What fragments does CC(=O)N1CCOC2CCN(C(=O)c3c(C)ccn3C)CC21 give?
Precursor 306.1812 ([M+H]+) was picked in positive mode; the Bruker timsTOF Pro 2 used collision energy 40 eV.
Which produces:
94.0663 6
122.0606 100
169.0984 7
211.1085 3
